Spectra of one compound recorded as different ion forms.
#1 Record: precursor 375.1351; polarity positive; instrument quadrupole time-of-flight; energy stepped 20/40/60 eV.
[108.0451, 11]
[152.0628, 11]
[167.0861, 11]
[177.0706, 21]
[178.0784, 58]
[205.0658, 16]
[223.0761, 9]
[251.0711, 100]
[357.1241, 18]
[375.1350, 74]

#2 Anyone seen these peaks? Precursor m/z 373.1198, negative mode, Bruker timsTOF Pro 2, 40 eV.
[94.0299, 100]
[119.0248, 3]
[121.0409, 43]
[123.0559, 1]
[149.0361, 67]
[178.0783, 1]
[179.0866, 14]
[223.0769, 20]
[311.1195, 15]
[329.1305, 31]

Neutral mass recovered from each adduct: 374.1278 from 375.1351 as [M+H]+, 374.1271 from 373.1198 as [M-H]-.
formula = C22H18N2O4
fragments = from the [M-H]- precursor, 329.1305 C21H17N2O2-, 223.0769 C15H11O2-, 149.0361 C7H5N2O2-, 121.0409 C6H5N2O-, 94.0299 C5H4NO-
smiles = O=C(NCc1cccc(=O)[nH]1)c1ccc2c(c1)CC(c1ccccc1)OC2=O
name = 1-oxo-N-[(6-oxo-1,6-dihydropyridin-2-yl)methyl]-3-phenyl-3,4-dihydro-1H-2-benzopyran-6-carboxamide
